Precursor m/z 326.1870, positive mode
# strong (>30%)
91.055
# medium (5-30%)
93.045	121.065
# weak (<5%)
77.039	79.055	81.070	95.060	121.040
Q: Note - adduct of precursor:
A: [M+H]+
Q: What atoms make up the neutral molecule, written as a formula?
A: C19H23N3O2
Q: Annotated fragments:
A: 121.065 C8H9O+; 93.045 C5H5N2+; 91.055 C7H7+
Q: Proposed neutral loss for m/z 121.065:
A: C11H15N3O
Q: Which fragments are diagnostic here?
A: 77.039 = phenyl
Q: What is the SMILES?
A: COc1ccccc1C1(CNC(=O)c2cnc(C)cn2)CCCC1
Q: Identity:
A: N-{[1-(2-methoxyphenyl)cyclopentyl]methyl}-5-methylpyrazine-2-carboxamide
Q: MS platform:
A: Bruker timsTOF Pro 2
Q: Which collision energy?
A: 60 eV
Q: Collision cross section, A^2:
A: 175.2
